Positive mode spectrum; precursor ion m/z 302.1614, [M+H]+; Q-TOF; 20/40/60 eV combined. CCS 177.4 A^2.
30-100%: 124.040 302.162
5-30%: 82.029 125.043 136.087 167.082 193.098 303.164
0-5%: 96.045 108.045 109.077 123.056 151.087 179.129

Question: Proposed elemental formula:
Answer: C15H19N5O2
Question: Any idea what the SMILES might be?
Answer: Cc1cc(N2CCN(C(=O)c3nc(C)oc3C)CC2)ncn1
